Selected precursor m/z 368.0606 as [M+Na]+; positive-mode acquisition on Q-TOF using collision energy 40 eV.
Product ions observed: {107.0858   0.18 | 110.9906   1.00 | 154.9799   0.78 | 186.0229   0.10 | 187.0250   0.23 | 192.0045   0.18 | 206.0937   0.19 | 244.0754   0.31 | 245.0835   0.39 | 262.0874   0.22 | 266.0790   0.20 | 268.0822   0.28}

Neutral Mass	345.0705
Formula	C14H19NO5S2
Smiles	CN(C(=O)c1ccc(C(=O)O)s1)C1CCCCC1S(C)(=O)=O
